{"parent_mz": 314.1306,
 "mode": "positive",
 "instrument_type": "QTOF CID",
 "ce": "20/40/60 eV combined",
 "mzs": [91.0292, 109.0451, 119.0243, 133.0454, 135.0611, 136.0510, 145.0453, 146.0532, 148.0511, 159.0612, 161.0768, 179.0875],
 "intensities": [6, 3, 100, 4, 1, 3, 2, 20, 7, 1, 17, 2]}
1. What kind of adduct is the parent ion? [M+H]+
2. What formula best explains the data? C17H16FN3O2
3. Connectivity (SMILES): N#Cc1cc(C(=O)NCC2CCOC2c2ccc(F)cc2)c[nH]1
